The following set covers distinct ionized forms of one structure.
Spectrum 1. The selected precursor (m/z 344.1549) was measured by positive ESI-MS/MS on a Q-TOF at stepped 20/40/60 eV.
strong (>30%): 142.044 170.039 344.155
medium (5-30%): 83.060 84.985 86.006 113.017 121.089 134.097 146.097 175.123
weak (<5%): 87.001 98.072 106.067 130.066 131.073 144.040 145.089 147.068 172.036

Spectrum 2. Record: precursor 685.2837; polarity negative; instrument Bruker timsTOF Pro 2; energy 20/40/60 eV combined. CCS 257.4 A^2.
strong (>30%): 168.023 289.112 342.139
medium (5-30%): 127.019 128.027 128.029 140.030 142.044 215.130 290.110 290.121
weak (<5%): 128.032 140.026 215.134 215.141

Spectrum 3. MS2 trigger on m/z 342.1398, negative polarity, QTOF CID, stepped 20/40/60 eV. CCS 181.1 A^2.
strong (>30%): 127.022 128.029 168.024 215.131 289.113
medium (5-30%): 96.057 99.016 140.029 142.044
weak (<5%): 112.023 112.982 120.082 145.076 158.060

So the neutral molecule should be 343.1476 from 344.1549 as [M+H]+; 343.1455 from 685.2837 as [2M-H]-; 343.1471 from 342.1398 as [M-H]-.
Question: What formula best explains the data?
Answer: C17H21N5OS
Question: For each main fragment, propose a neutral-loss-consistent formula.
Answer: from the [M-H]- precursor, 289.113 C14H17N4OS-, 168.024 C6H6N3OS-, 140.029 C5H6N3S-, 128.029 C4H6N3S-, 96.057 C4H6N3-
Question: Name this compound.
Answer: N-(2-cyanoethyl)-N-(3,4-dimethylphenyl)-2-[(5-ethyl-4H-1,2,4-triazol-3-yl)sulfanyl]acetamide
Question: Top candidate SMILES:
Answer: N#CCCN(C(=O)CSc1nnc(CC)[nH]1)c1ccc(C)c(C)c1
